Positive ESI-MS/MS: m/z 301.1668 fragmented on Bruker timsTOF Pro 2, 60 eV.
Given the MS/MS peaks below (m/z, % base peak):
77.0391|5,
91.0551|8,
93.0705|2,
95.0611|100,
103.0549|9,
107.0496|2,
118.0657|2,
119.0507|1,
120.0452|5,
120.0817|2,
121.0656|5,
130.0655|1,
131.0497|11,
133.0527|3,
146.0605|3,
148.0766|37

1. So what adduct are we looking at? [M+H]+
2. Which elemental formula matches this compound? C16H20N4O2
3. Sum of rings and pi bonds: 9
4. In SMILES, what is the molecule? CN(Cc1cnn(C)c1)C(=O)C1NCCOc2ccccc21
